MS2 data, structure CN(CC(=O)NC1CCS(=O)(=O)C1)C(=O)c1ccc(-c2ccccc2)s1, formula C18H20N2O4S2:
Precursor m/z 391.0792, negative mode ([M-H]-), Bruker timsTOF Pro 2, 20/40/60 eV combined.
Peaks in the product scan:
+++ (over 30%) | 98.013, 113.036, 159.028, 231.045
++ (5 to 30%) | 391.081
+ (up to 5%) | 63.964, 78.987
Collision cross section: 197.8
